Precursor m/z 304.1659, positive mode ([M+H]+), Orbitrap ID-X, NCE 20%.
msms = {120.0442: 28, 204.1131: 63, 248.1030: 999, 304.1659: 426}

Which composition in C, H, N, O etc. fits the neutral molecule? C16H21N3O3. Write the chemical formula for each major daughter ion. 248.1030 C12H14N3O3+, 204.1131 C11H14N3O+. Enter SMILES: CC(C)(C)OC(=O)N1CCC2(CC1)C(=O)Nc1ncccc12.
